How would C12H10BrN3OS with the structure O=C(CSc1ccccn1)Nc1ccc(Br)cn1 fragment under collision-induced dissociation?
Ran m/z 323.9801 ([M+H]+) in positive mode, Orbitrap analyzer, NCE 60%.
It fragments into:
{"mz_array": [78.034,96.044,124.021,142.032,152.016,172.971],
 "intensity_array": [21,115,999,24,770,22]}
